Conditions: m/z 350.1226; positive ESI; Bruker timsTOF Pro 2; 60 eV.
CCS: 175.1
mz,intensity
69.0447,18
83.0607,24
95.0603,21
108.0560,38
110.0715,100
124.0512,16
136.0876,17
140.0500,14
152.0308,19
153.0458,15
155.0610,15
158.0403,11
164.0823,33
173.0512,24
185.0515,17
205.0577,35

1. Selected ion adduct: [M+H]+
2. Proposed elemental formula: C16H14F3N5O
3. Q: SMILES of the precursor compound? Cn1cc(N2CCC(Nc3ccc(C(F)(F)F)c(C#N)c3)C2=O)cn1
